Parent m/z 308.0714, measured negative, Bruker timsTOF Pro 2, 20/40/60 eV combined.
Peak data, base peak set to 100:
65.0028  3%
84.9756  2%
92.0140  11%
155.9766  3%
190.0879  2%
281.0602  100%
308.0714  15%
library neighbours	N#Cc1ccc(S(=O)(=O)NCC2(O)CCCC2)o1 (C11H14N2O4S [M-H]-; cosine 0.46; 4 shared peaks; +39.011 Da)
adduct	[M-H]-
formula	C13H15N3O4S
fragments	281.0602 C12H13N2O4S-; 92.0140 C5H2NO-; 65.0028 C4HO-
rdbe	8
smiles	N#Cc1ccc(S(=O)(=O)N2CC(=O)NC3CCCCC32)o1
